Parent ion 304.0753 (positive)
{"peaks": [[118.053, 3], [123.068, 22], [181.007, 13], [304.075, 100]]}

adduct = [M+H]+
candidate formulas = C14H13N3O3S (+0.9 ppm), C11H14FN3O4S (-2.9 ppm), C11H11F6NO2 (-4.5 ppm); 28 CHNOPSFCl formulas within 5 ppm
formula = C14H13N3O3S
fragments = 181.007 C7H5N2O2S+; 123.068 C7H9NO+; 118.053 C7H6N2+
smiles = COc1ccccc1NS(=O)(=O)c1c[nH]c2ncccc12
instrument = Orbitrap ID-X
collision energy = NCE 20
